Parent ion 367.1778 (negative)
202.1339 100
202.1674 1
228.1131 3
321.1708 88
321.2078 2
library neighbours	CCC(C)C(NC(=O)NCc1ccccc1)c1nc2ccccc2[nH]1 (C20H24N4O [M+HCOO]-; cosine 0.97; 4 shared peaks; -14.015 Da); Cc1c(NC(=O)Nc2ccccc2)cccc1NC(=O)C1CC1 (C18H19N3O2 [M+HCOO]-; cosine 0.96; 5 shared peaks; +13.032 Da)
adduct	[M+HCOO]-
neutral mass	322.1794
formula	C19H22N4O
fragments	321.1708 C19H21N4O-; 228.1131 C13H14N3O-
neutral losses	CH2O2 (formic acid from the adduct) to 321.1708
groups	urea; benzene ring; imidazole
smiles	c1ccccc1NC(=O)NC(c1nc2ccccc2[nH]1)C(C)CC
instrument	Orbitrap ID-X
collision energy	15% (normalized)
